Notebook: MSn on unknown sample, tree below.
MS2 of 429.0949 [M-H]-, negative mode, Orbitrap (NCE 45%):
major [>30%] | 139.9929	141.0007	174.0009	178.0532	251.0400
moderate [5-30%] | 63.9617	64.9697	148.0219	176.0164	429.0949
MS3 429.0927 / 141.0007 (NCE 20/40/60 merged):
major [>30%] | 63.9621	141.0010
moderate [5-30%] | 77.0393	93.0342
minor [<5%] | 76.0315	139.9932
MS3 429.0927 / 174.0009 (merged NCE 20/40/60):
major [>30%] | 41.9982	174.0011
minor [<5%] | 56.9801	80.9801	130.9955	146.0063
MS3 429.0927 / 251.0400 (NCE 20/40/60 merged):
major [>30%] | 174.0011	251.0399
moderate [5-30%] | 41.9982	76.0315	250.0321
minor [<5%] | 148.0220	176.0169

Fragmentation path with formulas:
C21H21N2O4S2-, minus C15H16N2O2S gives C6H5O2S-
C21H21N2O4S2-, minus C12H17NO3S gives C9H4NOS-
C21H21N2O4S2-, minus C9H10N2S gives C12H11O4S-
{"formula": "C21H22N2O4S2", "smiles": "CN(CC1CCCO1)S(=O)(=O)c1ccc(C(=O)Nc2ccc3sccc3c2)cc1"}
